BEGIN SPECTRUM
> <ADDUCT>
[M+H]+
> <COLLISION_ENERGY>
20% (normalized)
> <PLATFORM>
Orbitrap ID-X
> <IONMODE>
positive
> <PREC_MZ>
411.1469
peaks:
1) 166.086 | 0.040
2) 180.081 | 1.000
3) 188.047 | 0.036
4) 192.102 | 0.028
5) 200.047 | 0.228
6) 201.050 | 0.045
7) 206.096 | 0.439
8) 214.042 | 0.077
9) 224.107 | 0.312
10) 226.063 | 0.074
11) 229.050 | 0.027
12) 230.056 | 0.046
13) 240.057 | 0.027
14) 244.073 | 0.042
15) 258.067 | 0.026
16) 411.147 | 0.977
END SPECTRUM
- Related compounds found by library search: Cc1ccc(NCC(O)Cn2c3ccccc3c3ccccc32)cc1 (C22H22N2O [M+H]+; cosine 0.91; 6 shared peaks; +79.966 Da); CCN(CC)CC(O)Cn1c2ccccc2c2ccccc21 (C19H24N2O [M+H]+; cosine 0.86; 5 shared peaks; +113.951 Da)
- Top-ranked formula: C23H23ClN2O3
- Key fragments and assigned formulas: 244.073 C11H15ClNO3+; 226.063 C11H13ClNO2+; 224.107 C15H14NO+; 206.096 C15H12N+; 200.047 C9H11ClNO2+; 188.047 C8H11ClNO2+; 180.081 C13H10N+; 166.086 C9H12NO2+
- Candidate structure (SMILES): COc1cc(NCC(O)Cn2c3ccccc3c3ccccc32)c(OC)cc1Cl
